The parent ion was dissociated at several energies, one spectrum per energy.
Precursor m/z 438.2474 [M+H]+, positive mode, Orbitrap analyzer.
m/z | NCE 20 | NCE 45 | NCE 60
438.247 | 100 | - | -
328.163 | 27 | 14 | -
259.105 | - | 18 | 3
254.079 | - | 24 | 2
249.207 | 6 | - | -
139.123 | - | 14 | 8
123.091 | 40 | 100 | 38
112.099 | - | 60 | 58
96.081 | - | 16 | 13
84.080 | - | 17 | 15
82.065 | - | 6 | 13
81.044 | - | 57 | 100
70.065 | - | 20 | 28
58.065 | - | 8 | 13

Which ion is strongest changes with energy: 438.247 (C22H31F3N5O+) at the low end, 81.044 (C4H5N2+) at the high end.
FORMULA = C22H30F3N5O
SMILES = CC(C(=O)Nc1ccccc1C(F)(F)F)N1CCCN(Cc2nccn2C(C)C)CC1
